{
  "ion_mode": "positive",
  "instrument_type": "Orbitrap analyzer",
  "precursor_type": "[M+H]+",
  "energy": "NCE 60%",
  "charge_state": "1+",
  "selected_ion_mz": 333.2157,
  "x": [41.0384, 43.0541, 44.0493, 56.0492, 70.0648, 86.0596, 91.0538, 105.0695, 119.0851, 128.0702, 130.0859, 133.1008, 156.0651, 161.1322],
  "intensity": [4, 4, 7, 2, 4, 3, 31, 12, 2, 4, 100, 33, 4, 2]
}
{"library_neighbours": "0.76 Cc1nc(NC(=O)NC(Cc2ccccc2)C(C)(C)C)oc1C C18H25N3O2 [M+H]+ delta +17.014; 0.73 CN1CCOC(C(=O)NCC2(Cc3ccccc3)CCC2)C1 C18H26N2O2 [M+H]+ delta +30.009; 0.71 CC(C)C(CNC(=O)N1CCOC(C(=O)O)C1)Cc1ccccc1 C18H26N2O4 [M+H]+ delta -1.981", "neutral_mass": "332.2100", "formula": "C19H28N2O3", "fragments": "133.1008 C10H13+; 130.0859 C6H12NO2+; 91.0538 C7H7+", "smiles": "CCC(NC(=O)N1CC2COCC(C1)O2)c1ccc(C(C)C)cc1"}
